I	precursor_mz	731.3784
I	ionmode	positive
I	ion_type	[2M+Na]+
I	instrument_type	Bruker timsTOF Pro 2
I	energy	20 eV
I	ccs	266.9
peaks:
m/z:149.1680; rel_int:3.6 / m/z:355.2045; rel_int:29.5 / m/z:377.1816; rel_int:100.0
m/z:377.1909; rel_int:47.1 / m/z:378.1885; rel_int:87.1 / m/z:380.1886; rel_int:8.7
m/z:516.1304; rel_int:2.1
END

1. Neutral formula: C21H26N2O3
